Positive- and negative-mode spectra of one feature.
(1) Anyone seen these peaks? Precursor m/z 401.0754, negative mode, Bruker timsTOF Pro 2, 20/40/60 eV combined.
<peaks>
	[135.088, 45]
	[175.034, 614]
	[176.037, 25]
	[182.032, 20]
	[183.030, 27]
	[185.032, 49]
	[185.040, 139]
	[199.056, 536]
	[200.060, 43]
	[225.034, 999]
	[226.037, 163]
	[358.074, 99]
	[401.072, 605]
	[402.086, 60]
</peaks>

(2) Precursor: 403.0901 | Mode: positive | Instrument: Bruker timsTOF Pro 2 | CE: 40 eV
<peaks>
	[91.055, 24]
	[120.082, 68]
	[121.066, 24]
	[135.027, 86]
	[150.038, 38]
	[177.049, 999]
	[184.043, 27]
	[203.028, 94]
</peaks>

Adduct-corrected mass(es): 402.0827 from 401.0754 as [M-H]-; 402.0828 from 403.0901 as [M+H]+.
Formula	C18H18N4O3S2
Fragments	from the [M-H]- precursor, 225.034 C9H9N2O3S-; 175.034 C9H7N2S-
Smiles	Cc1cc(S(N)(=O)=O)ccc1CNC(=O)Nc1ncc(-c2ccccc2)s1
Name	1-[(2-methyl-4-sulfamoylphenyl)methyl]-3-(5-phenyl-1,3-thiazol-2-yl)urea
